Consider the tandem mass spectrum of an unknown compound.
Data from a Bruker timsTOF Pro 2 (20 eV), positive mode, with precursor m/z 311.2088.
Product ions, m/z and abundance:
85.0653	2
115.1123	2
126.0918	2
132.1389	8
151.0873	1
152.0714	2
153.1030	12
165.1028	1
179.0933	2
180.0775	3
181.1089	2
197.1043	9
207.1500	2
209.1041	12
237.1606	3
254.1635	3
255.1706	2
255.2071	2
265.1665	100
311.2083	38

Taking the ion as [M+H]+, the neutral mass is 311.2088 - 1.0073 = 310.2015 Da.
Filtering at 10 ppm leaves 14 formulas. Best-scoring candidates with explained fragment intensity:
C15H26N4O3 +3.3 ppm, 100%
C10H27ClN8O +6.1 ppm, 87%
C9H27N8O2P +6.7 ppm, 74%
C14H30O7 +7.6 ppm, 60%
C20H26N2O -9.6 ppm, 18%
Formula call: C15H26N4O3 | +3.3 ppm | RDBE 5
Reading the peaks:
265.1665 C13H21N4O2+, loss of ethanol (C2H6O)
209.1041 C9H13N4O2+, loss of C6H14O
197.1043 C8H13N4O2+, loss of C7H14O
180.0775 C8H10N3O2+, loss of C7H17NO
132.1389 C7H18NO+, loss of C8H9N3O2
Fragmentation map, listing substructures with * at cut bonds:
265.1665 *CC(NC(=O)c1cn(C2CCOCC2)nn1)C(C)C
197.1043 *NC(=O)c1cn(C2CCOCC2)nn1
180.0775 *C(=O)c1cn(C2CCOCC2)nn1
132.1389 *NC(COCC)C(C)C
Best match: CCOCC(NC(=O)c1cn(C2CCOCC2)nn1)C(C)C [C15H26N4O3]
